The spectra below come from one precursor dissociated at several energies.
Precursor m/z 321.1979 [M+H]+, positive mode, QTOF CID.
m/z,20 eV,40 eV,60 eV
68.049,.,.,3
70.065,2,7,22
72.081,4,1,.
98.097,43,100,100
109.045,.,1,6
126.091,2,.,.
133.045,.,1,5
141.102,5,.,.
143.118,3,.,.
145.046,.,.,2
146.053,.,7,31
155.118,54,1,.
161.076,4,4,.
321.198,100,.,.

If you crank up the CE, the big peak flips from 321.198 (C18H26FN2O2+) to 98.097 (C6H12N+).
{"formula": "C18H25FN2O2", "smiles": "C1COC(c2ccc(F)cc2)C1CNC(=O)CN(CC)C1CC1"}
